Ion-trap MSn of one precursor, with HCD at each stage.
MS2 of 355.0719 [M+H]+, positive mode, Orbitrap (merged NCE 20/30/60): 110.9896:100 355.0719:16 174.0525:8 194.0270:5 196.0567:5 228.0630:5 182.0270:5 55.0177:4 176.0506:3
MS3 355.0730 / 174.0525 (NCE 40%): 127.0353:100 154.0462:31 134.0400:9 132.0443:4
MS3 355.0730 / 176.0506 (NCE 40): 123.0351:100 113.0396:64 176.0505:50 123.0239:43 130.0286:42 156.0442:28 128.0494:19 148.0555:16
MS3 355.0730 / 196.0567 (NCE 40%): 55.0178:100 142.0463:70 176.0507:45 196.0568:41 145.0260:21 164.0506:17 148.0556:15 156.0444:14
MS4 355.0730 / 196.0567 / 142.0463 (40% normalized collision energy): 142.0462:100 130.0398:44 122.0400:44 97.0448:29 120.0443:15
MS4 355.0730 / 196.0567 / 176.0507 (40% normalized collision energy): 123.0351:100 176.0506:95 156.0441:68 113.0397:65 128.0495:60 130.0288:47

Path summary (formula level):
C16H14F3N2O2S+, minus C8H7NO2S gives C8H7F3N+
C16H14F3N2O2S+, minus C6H7F2NOS gives C10H7FNO+
C16H14F3N2O2S+, minus C6H6FNOS gives C10H8F2NO+, minus C3H2O gives C7H6F2N+
C16H14F3N2O2S+, minus C6H6FNOS gives C10H8F2NO+, minus FH gives C10H7FNO+
Question: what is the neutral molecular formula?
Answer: C16H13F3N2O2S
Question: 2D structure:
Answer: c1cccc(NC(=O)C2CN(C(=O)c3cccs3)C2)c1C(F)(F)F
